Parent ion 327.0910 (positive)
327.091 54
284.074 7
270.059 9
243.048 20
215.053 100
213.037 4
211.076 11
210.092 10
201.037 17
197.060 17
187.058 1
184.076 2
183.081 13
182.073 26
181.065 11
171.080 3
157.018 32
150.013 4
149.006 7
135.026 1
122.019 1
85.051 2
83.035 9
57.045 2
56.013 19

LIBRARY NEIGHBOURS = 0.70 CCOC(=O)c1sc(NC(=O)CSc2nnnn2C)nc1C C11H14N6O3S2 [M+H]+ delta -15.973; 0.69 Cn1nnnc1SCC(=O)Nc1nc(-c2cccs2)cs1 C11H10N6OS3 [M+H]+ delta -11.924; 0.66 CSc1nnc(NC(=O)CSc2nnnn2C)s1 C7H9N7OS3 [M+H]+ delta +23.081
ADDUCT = [M+H]+
FORMULA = C16H14N4O2S
GROUPS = ketone; thioether; benzene ring
SMILES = n1nnc(SCC(=O)c2ccc(Oc3ccccc3)cc2)n1C
INSTRUMENT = Orbitrap ID-X
COLLISION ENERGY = NCE 20%
